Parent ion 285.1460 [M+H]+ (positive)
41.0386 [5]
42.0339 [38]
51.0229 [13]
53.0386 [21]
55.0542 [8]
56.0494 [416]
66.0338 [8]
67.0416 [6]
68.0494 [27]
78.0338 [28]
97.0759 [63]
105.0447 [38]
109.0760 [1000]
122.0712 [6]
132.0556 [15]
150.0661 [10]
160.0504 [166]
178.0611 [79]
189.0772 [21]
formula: C14H16N6O
groups: amide, pyrazole, pyrimidine
smiles: Cc1ccn2ncc(C(=O)NCc3cnn(C)c3C)c2n1
instrument: Orbitrap ID-X, MSn scans merged into one pseudo-MS2
collision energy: NCE 15/20/40/60 merged
